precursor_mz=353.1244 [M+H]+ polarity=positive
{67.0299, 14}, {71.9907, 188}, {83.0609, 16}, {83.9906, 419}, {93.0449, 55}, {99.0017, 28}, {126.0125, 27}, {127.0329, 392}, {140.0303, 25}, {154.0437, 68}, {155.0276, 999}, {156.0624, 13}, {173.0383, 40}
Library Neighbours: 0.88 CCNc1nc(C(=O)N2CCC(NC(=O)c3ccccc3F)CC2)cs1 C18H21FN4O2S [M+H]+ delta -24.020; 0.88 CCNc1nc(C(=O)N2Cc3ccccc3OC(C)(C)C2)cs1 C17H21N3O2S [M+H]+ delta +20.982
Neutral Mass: 352.1169
Formula: C16H18F2N4OS
Precursor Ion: C16H19F2N4OS+
Fragments: 155.0276 C6H7N2OS+; 154.0437 C6H8N3S+; 127.0329 C5H7N2S+; 93.0449 C5H5N2+; 83.9906 C3H2NS+
Groups: amide; aniline nitrogen; benzene ring; piperazine; thiazole; aryl fluoride
Name: 4-[4-(2,5-difluorophenyl)piperazine-1-carbonyl]-N-ethyl-1,3-thiazol-2-amine
Smiles: c1(C(=O)N2CCN(c3cc(F)ccc3F)CC2)csc(NCC)n1
Instrument: Bruker timsTOF Pro 2
Collision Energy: 60 eV
Ccs: 186.6
